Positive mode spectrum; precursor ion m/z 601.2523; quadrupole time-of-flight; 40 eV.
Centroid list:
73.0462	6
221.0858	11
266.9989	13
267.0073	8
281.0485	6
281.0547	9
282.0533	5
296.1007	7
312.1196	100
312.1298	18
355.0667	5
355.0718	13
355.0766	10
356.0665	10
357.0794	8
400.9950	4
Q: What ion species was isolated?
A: [2M+Na]+
Q: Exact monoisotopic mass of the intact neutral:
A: 289.1314
Q: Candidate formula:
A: C16H19NO4
Q: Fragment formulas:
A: 312.1196 C16H19NNaO4+
Q: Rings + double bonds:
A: 8
Q: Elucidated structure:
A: COc1cccc(C2CC2C(=O)N2CCC(C(=O)O)C2)c1
